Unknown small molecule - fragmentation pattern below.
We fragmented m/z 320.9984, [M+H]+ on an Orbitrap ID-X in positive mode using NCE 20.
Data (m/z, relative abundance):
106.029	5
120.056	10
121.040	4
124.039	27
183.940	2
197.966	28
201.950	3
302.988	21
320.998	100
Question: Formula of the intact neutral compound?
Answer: C12H9BrN4O2
Question: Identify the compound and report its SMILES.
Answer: O=C(NNC(=O)c1cncc(Br)c1)c1cccnc1
